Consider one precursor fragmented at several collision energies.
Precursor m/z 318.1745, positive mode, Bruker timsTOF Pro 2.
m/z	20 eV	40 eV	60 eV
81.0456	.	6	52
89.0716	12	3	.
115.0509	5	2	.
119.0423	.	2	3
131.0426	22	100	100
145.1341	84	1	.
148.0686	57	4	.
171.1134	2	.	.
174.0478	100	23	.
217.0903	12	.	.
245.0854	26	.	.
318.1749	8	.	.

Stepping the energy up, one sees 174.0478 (C6H6F2N3O+) lose its lead to 131.0426 (C5H5F2N2+).
How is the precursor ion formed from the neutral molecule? [M+H]+. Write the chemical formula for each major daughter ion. 245.0854 C9H11F2N4O2+; 217.0903 C8H11F2N4O+; 174.0478 C6H6F2N3O+; 148.0686 C5H8F2N3+; 145.1341 C7H17N2O+; 131.0426 C5H5F2N2+; 89.0716 C3H9N2O+. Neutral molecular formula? C13H21F2N5O2. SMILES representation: C(C)(NC(=O)NCc1nccn1C(F)F)C(=O)NC(C)(C)C.
